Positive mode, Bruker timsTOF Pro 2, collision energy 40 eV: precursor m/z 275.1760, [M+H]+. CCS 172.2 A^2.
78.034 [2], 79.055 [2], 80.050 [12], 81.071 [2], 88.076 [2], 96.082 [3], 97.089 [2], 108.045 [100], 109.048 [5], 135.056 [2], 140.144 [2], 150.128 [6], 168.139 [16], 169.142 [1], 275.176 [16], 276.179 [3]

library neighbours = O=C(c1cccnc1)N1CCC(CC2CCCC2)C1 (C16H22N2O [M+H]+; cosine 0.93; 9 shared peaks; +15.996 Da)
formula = C16H22N2O2
fragments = 168.139 C10H18NO+, 150.128 C10H16N+, 108.045 C6H6NO+, 80.050 C5H6N+
smiles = CC1(C)CN(C(=O)c2cccnc2)CC2(CCCC2)O1
